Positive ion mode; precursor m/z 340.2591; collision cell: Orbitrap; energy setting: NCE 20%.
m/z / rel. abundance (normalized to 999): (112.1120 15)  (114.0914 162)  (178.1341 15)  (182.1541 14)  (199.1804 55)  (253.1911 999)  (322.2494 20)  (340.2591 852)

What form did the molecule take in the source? [M+H]+. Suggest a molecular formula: C18H33N3O3. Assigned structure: O=C(CN1CCCC1CO)NCC1(N2CCOCC2)CCCCC1.
